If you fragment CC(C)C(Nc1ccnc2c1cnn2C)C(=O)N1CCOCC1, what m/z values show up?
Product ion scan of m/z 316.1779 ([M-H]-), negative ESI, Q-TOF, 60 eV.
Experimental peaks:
86.0593=0.17(C4H8NO-) 93.0318=0.08 132.0571=1.00(C7H6N3-)
146.0587=0.12 147.0661=0.15(C7H7N4-) 160.0739=0.08
172.0902=0.09
